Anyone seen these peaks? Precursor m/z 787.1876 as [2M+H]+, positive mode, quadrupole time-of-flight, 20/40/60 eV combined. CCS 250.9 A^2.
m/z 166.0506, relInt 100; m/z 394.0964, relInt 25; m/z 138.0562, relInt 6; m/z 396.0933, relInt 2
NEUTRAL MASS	393.0892
FORMULA	C18H17ClFN3O4
SMILES	O=C1CC(NC(=O)Cn2c(C)cc(O)cc2=O)CN1c1ccc(Cl)c(F)c1
